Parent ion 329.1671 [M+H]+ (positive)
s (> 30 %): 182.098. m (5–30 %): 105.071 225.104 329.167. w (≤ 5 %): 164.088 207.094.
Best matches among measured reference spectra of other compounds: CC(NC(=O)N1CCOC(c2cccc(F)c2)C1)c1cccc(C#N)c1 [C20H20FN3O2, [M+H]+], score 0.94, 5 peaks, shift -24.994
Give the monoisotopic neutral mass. 328.1587
Molecular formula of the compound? C19H21FN2O2
Please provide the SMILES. CC(NC(=O)N1CCOC(c2ccc(F)cc2)C1)c1ccccc1
MS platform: Bruker timsTOF Pro 2
Which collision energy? 20 eV
CCS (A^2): 181.2
